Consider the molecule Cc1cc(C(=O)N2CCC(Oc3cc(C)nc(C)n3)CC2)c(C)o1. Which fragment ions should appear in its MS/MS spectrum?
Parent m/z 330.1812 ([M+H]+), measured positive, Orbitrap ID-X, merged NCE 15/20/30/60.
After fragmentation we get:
# m/z,abundance,label
81.034,63,C5H5O+
84.044,76,C4H6NO+
123.044,1000,C7H7O2+
125.071,220,C6H9N2O+
206.117,640,C12H16NO2+
220.097,178,C12H14NO3+
247.108,152,
330.180,110,C18H24N3O3+
